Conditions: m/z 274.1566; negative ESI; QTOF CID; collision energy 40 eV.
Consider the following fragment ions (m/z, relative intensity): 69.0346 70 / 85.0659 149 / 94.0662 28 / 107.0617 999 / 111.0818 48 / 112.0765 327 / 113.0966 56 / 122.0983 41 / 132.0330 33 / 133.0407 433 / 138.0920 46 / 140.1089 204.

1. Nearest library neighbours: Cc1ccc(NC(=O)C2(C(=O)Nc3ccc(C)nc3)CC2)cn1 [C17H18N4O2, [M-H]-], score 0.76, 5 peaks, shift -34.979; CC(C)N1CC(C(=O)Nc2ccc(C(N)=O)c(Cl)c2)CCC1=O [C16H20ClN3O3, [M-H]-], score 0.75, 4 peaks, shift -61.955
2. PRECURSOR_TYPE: [M-H]-
3. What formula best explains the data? C15H21N3O2
4. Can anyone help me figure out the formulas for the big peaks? 140.1089 C8H14NO-; 133.0407 C7H5N2O-; 113.0966 C7H13O-; 112.0765 C6H10NO-; 111.0818 C7H11O-; 107.0617 C6H7N2-; 85.0659 C5H9O-; 69.0346 C4H5O-
5. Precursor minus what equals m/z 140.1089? C7H6N2O
6. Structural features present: urea; pyridine; morpholine
7. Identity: 6-methyl-N-(3-methylpyridin-4-yl)-5-oxa-8-azaspiro[3.5]nonane-8-carboxamide
8. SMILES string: O1C(C)CN(C(=O)Nc2ccncc2C)CC12CCC2
